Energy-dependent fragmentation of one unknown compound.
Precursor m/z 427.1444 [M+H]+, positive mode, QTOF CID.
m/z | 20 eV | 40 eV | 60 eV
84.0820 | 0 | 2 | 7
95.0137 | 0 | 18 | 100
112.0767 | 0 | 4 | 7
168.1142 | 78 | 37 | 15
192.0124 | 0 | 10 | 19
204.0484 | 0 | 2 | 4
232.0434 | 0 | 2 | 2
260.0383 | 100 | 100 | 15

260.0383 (C13H10NO3S+) is most intense at low collision energy but is overtaken by 95.0137 (C5H3O2+) at high collision energy.
Interpreted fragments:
260.0383 C13H10NO3S+; 192.0124 C9H6NO2S+; 168.1142 C8H14N3O+; 95.0137 C5H3O2+
State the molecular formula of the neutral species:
C21H22N4O4S
Report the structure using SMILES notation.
Cc1noc(C2CCN(C(=O)c3c(NC(=O)c4ccco4)sc4c3CCC4)CC2)n1
